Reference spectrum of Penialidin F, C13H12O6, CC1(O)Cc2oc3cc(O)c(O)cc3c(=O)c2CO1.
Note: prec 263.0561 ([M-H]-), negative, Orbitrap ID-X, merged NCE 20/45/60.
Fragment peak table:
# intense [30-100%]
203.0342	263.0544
# moderate [5-30%]
103.0550	175.0396	190.0266	233.0444	245.0443
# faint [0-5%]
131.0499
